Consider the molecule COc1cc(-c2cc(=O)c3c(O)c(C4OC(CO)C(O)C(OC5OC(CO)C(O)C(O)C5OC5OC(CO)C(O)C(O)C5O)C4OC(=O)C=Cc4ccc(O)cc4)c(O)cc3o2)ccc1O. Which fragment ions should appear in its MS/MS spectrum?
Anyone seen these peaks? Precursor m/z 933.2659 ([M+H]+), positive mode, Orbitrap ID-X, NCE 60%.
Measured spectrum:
M (5 to 30%): [339.0869 [C19H15O6+], 65.0383 [C5H5+], 353.1016, 324.0630 [C18H12O6+], 298.0481 [C16H10O6+], 301.0715 [C16H13O6+], 297.0763 [C17H13O5+], 325.0696 [C18H13O6+], 367.0811 [C20H15O7+], 314.0792 [C17H14O6+]]
S (over 30%): [147.0438 [C9H7O2+], 343.0814 [C18H15O7+], 313.0710 [C17H13O6+], 119.0488 [C8H7O+], 91.0538 [C7H7+], 328.0576 [C17H12O7+]]
